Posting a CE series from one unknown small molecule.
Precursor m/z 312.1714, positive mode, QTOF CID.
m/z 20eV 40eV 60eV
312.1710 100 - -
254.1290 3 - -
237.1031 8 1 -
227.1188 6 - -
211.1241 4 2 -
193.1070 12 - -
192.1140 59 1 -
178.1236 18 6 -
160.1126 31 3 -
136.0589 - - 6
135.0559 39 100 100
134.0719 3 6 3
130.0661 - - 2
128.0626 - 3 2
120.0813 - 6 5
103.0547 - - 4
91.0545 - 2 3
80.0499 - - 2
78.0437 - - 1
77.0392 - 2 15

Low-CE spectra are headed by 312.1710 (C18H22N3O2+); high-CE spectra are headed by 135.0559 (C7H7N2O+).
Precursor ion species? [M+H]+
What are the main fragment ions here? 192.1140 C10H14N3O+, 178.1236 C11H16NO+, 160.1126 C11H14N+, 135.0559 C7H7N2O+, 77.0392 C6H5+
Elemental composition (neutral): C18H21N3O2
Proposed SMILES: CC1COC(c2ccccc2)CN1C(=O)c1n[nH]c2c1CCC2
